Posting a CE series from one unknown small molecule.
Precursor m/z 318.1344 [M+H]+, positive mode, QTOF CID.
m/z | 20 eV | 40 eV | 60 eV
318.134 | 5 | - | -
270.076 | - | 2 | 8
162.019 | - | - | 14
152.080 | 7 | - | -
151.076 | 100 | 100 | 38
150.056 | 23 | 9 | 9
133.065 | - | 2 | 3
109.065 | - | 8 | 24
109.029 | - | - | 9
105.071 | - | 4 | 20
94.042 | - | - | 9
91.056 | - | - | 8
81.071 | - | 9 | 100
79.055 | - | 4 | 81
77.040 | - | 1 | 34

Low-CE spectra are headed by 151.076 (C9H11O2+); high-CE spectra are headed by 81.071 (C6H9+).
{"fragments": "162.019 C8H4NO3+; 151.076 C9H11O2+; 150.056 C8H8NO2+; 109.065 C7H9O+; 105.071 C8H9+; 81.071 C6H9+; 79.055 C6H7+; 77.040 C6H5+", "formula": "C17H19NO5", "smiles": "COc1cc(C(=O)O)ccc1NC(=O)c1cc(C(C)C)oc1C"}
